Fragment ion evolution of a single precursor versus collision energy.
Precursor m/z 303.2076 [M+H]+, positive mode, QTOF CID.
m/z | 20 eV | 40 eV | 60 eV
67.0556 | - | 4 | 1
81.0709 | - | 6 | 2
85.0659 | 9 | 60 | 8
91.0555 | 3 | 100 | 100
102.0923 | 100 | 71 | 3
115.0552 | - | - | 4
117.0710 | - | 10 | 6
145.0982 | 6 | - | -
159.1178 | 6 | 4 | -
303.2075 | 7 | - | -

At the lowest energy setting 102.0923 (C5H12NO+) is the base peak; at the highest, 91.0555 (C7H7+) is.
Assigned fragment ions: 102.0923 C5H12NO+, 91.0555 C7H7+, 85.0659 C5H9O+
Which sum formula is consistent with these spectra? C18H26N2O2
Q: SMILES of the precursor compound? O=C(NC1CCOCC1)NC1(Cc2ccccc2)CCCC1
